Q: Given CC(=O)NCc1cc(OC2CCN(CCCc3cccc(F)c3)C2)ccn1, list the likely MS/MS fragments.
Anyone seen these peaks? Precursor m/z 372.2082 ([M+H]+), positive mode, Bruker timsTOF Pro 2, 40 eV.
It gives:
strong (>30%): 206.135 [C13H17FN+] 109.046 [C7H6F+] 84.082 [C5H10N+]
medium (5-30%): 167.082 [C8H11N2O2+] 149.072 125.072 108.045
weak (<5%): 166.104 [C10H13FN+] 137.078 [C9H10F+] 70.066 [C4H8N+]
Collision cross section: 183.6
